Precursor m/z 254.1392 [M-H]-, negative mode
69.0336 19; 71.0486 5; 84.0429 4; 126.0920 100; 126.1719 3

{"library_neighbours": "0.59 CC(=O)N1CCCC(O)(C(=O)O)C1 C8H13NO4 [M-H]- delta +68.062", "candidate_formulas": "C13H21NO4 (-2.3 ppm), C14H22FNS (+3.0 ppm), C10H22FNO5 (-6.8 ppm); 9 CHNOPSFCl formulas within 10 ppm", "formula": "C13H21NO4", "fragments": "126.0920 C7H12NO-, 71.0486 C4H7O-, 69.0336 C4H5O-", "name": "4-hydroxy-1-(1-methylcyclopentanecarbonyl)piperidine-4-carboxylic acid", "smiles": "OC(=O)C1(O)CCN(C(=O)C2(C)CCCC2)CC1", "instrument": "Bruker timsTOF Pro 2", "collision_energy": "60 eV", "ccs": "164.3"}
